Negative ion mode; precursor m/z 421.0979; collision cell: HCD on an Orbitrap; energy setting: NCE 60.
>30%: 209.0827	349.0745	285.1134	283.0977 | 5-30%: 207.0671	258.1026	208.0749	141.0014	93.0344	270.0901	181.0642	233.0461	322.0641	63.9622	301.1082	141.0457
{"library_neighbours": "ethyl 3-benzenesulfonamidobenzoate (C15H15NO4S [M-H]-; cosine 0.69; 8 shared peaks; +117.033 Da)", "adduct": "[M-H]-", "neutral_mass": "422.1049", "formula": "C21H18N4O4S", "class": "Bipyridines and oligopyridines", "smiles": "CCOC(=O)c1cnc2ccc(-c3cncc(NS(=O)(=O)c4ccccc4)c3)cn12"}
